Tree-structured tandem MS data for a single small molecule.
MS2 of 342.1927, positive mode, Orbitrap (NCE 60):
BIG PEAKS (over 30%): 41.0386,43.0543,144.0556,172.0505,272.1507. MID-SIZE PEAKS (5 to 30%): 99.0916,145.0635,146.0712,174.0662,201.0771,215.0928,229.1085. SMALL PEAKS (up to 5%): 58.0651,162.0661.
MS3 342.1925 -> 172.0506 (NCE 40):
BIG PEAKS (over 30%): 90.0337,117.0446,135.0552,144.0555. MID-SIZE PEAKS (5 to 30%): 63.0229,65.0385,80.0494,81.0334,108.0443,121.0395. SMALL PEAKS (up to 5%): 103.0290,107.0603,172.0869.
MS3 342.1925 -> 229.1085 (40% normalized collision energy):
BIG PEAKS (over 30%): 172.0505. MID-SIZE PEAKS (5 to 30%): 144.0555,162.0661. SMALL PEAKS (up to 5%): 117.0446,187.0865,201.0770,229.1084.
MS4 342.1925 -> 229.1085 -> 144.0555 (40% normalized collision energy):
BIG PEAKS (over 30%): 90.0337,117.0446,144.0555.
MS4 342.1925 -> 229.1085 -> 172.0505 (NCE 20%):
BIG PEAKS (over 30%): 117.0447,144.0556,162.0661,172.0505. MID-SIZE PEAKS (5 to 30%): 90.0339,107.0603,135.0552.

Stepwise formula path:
C18H24N5O2+ -(C9H18N2O)-> C9H6N3O+
C18H24N5O2+ -(C6H11NO)-> C12H13N4O+ -(C4H7NO)-> C8H6N3+
C18H24N5O2+ -(C6H11NO)-> C12H13N4O+ -(C3H7N)-> C9H6N3O+
Question: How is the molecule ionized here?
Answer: [M+H]+
Question: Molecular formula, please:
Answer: C18H23N5O2
Question: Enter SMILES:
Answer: N1(C(=O)c2ccnc(-n3ccnc3)c2)CCCN(C(=O)C(C)C)CC1
